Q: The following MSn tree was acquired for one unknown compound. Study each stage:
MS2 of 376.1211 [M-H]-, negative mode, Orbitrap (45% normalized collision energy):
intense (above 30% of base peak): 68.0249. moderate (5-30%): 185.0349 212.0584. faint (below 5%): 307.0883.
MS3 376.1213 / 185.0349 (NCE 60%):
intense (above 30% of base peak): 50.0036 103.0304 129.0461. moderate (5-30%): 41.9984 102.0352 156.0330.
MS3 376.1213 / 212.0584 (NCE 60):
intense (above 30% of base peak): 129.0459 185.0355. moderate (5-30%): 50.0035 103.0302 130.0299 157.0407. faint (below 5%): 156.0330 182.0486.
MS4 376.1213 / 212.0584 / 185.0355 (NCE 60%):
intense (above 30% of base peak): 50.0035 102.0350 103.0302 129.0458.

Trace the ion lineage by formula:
C20H15FN5O2-, minus C10H10FN3 gives C10H5N2O2-
Candidate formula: C20H16FN5O2
Enter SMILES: O=C(CCn1ccnn1)Nc1ccc(Oc2ccc(F)cc2)c2ccncc12
Structure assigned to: N-[5-(4-fluorophenoxy)isoquinolin-8-yl]-3-(1H-1,2,3-triazol-1-yl)propanamide
